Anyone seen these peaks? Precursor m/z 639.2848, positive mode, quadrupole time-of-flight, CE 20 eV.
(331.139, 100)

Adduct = [2M+Na]+
Formula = C14H20N4O4
